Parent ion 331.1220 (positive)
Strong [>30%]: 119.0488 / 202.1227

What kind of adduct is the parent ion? [M+H]+
What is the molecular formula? C18H19ClN2O2
Canonical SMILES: Cc1ccccc1C(=O)N1CCCC(Oc2ccncc2Cl)C1
Instrument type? Orbitrap ID-X
Collision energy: 20% (normalized)
